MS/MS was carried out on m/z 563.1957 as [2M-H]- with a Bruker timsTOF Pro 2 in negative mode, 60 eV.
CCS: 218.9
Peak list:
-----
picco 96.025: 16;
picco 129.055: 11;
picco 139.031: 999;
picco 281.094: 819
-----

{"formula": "C13H15FN2O4", "groups": "carboxylic acid; amide; pyridine; aryl fluoride", "smiles": "O=C(NCC1(C(=O)O)CCOCC1)c1cncc(F)c1", "name": "4-{[(5-fluoropyridin-3-yl)formamido]methyl}oxane-4-carboxylic acid"}
